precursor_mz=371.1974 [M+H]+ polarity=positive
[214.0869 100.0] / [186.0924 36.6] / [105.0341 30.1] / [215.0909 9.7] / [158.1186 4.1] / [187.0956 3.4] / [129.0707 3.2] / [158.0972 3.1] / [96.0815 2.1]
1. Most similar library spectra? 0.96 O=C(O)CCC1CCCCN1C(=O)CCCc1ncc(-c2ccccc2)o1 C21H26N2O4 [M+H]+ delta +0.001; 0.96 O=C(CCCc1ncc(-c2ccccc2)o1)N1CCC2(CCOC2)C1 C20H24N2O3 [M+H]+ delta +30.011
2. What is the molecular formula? C21H26N2O4
3. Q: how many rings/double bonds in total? 10
4. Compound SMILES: O=C(O)CCC1CCCN(C(=O)CCCc2ncc(-c3ccccc3)o2)C1
5. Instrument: Bruker timsTOF Pro 2
6. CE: 40 eV
7. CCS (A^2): 195.2
